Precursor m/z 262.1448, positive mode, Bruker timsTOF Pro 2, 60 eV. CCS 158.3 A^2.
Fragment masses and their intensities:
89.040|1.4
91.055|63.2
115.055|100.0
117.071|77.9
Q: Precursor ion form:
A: [M+H]+
Q: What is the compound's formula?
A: C15H19NO3
Q: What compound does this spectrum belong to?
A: methyl 2-[1-(2,3-dihydro-1H-inden-1-yl)-N-methylformamido]propanoate
Q: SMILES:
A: c12ccccc1C(C(=O)N(C)C(C)C(=O)OC)CC2
